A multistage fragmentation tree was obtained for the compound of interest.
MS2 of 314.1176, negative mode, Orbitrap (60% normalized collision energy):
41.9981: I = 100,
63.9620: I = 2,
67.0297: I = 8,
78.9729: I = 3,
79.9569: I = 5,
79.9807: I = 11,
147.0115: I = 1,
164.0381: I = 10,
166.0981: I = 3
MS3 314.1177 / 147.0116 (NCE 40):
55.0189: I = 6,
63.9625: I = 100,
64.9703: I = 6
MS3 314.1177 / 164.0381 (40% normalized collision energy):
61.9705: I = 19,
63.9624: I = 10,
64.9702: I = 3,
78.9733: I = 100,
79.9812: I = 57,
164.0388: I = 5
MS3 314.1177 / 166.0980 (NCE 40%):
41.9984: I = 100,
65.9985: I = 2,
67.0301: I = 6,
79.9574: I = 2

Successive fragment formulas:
C13H20N3O4S-, minus C8H13N3O gives C5H7O3S-
C13H20N3O4S-, minus C8H10N2O gives C5H10NO3S-
C13H20N3O4S-, minus C5H8O3S gives C8H12N3O-
ADDUCT	[M-H]-
FORMULA	C13H21N3O4S
SMILES	CC(C)(C)n1cc(C(=O)NS(=O)(=O)C2CCCOC2)cn1
